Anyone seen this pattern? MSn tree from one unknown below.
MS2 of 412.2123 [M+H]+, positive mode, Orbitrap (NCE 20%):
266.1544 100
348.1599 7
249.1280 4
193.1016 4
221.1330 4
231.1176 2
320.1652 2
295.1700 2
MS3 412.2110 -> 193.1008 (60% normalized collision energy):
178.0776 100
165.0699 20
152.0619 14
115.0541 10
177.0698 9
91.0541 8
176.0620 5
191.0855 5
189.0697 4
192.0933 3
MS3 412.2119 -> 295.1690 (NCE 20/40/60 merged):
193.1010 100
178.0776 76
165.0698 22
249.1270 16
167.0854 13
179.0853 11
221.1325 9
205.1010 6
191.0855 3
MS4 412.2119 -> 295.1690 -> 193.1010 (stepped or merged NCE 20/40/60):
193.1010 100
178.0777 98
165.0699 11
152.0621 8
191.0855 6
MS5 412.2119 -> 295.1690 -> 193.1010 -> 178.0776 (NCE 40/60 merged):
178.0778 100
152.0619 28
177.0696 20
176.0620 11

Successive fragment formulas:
C24H30NO5+ -(C9H17NO5)-> C15H13+
C24H30NO5+ -(C4H7NO3)-> C20H23O2+ -(C5H10O2)-> C15H13+ -(CH3)-> C14H10+
{"formula": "C24H29NO5", "smiles": "CCOC(=O)C(C)CC(Cc1ccc(-c2ccccc2)cc1)NC(=O)CCC(=O)O", "name": "Sacubitril"}
